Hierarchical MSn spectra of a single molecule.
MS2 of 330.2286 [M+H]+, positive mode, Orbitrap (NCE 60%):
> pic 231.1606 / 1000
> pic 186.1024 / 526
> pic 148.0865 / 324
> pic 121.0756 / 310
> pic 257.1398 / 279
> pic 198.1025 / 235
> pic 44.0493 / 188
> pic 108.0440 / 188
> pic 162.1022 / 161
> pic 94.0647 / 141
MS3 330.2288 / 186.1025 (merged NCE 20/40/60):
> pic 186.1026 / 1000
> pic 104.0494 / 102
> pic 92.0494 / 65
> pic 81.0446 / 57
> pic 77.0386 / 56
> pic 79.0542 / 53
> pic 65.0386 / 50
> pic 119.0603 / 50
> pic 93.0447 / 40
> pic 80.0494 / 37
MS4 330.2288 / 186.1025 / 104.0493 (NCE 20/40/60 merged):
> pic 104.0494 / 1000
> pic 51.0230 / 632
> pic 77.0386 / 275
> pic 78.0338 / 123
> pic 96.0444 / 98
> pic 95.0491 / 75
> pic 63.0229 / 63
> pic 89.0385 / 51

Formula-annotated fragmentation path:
C18H28N5O+, minus C7H16N2O gives C11H12N3+, minus C4H6N2 gives C7H6N+
- Molecular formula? C18H27N5O
- Molecular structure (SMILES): CC(C)(C)NC(=O)N1CC2CN(c3ccc(C4CC4)nn3)CC2C1
